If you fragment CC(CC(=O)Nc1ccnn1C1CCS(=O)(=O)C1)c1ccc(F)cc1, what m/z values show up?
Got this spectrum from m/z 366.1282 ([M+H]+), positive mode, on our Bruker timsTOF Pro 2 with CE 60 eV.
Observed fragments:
30-100%: 84.0561 [C3H6N3+] / 103.0547 [C8H7+] / 119.0165 [C4H7O2S+] / 123.0608 [C8H8F+]
5-30%: 77.0391 / 109.0452 [C7H6F+]
0-5%: 108.0557 [C5H6N3+] / 202.0652
CCS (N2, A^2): 175.8
